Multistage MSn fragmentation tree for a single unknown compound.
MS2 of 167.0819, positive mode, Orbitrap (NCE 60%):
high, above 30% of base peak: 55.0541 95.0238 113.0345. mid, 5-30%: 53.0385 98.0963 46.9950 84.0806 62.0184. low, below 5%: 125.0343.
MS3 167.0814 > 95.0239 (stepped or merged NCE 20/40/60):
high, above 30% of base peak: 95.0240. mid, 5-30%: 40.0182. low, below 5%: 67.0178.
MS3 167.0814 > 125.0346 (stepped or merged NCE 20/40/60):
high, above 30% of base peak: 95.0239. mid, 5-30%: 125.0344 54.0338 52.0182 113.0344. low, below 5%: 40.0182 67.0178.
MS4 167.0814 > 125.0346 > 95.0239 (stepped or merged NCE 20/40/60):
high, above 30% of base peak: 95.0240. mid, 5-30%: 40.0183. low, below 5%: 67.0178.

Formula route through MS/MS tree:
C8H11N2O2+ -(C4H8O)-> C4H3N2O+
C8H11N2O2+ -(C3H6)-> C5H5N2O2+ -(CH2O)-> C4H3N2O+
1. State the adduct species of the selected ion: [M+H]+
2. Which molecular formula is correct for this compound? C8H10N2O2
3. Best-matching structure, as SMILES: O=C(O)c1ccnn1CC1CC1
